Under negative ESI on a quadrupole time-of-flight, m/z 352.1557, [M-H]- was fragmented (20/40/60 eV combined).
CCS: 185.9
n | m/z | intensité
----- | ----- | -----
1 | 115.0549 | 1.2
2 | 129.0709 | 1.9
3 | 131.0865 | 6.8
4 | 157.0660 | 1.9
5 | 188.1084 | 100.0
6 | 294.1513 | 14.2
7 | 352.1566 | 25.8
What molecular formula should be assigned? C21H23NO4. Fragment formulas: 294.1513 C19H20NO2-, 188.1084 C12H14NO-, 131.0865 C10H11-. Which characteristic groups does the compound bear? carboxylic acid; amide; benzene ring. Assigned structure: Cc1ccccc1C1CC1C(=O)N(C)Cc1ccc(OCC(=O)O)cc1.
